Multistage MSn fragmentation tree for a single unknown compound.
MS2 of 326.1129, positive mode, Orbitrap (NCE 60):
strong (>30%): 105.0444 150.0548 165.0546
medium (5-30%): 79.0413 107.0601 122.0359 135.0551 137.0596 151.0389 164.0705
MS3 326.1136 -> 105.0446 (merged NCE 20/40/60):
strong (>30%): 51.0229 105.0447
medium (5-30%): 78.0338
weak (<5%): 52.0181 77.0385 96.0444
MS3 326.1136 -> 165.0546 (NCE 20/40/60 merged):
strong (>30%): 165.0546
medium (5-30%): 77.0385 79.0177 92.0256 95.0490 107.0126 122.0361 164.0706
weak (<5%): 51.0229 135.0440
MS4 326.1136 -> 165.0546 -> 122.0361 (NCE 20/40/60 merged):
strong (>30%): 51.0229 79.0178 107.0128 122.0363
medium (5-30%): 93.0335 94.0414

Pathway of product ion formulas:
C17H16N3O4+ -(C8H7N3O)-> C9H9O3+ -(C2H3O)-> C7H6O2+
Adduct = [M+H]+
Formula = C17H15N3O4
Name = 2,4-DIMETHOXY-N-[3-(PYRIDIN-3-YL)-1,2-OXAZOL-5-YL]BENZAMIDE
Smiles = COc1ccc(C(=O)Nc2cc(-c3cccnc3)no2)c(OC)c1
